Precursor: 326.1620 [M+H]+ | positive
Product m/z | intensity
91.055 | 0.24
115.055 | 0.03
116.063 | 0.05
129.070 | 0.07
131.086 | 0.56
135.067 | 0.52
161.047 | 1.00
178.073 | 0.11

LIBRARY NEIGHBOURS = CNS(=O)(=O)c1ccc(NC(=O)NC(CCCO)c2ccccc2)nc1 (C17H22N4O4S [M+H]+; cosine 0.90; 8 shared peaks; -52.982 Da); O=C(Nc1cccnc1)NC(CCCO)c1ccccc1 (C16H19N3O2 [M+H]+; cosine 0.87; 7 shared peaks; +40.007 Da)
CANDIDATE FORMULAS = C14H28FNO2S2 (+0.5 ppm), C14H20FN5O3 (-0.9 ppm), C17H19N5O2 (+2.6 ppm), C16H24ClN3O2 (-3.0 ppm); 31 CHNOPSFCl formulas within 10 ppm
FORMULA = C17H19N5O2
FRAGMENTS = 178.073 C7H8N5O+; 161.047 C7H5N4O+; 135.067 C6H7N4+; 131.086 C10H11+; 91.055 C7H7+
DIAGNOSTIC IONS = 91.055 = benzyl/tropylium
NAME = 1-(4-hydroxy-1-phenylbutyl)-3-{[1,2,4]triazolo[1,5-a]pyridin-2-yl}urea
SMILES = O=C(Nc1nc2ccccn2n1)NC(CCCO)c1ccccc1
INSTRUMENT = Bruker timsTOF Pro 2
COLLISION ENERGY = 40 eV
CCS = 178.7
